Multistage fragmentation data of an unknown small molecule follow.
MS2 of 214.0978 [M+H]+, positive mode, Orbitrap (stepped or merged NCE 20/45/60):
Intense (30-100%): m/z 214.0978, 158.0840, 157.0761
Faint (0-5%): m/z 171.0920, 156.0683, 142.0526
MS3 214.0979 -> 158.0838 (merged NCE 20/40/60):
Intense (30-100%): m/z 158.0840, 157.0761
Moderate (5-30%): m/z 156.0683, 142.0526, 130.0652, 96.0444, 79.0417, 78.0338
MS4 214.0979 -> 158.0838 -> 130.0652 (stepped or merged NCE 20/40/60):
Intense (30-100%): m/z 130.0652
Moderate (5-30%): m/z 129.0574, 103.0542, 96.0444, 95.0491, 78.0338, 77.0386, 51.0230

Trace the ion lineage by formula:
C12H12N3O+ -(C2H2NO)-> C10H10N2+ -(CH2N)-> C9H8N+
1. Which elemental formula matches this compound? C12H11N3O
2. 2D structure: O=C1NCCc2[nH]c(-c3ccncc3)cc21
